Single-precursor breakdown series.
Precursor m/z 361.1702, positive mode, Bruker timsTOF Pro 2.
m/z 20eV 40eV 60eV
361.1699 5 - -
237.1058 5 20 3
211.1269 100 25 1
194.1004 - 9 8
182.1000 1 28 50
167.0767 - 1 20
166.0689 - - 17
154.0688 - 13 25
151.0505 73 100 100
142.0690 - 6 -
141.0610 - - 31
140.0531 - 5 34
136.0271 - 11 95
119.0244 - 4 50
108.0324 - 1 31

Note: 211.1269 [C11H19N2S+] is the top peak at low CE, replaced by 151.0505 [C7H7N2O2+] once the energy is high.
Q: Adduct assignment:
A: [M+H]+
Q: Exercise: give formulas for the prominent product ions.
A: 237.1058 C12H17N2OS+; 211.1269 C11H19N2S+; 182.1000 C10H16NS+; 167.0767 C9H13NS+; 166.0689 C9H12NS+; 154.0688 C8H12NS+; 151.0505 C7H7N2O2+; 141.0610 C7H11NS+
Q: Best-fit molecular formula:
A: C18H24N4O2S
Q: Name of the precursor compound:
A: N-(6-methoxypyridin-3-yl)-3-[4-(propan-2-yl)-1,3-thiazol-2-yl]piperidine-1-carboxamide
Q: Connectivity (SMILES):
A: COc1ccc(NC(=O)N2CCCC(c3nc(C(C)C)cs3)C2)cn1
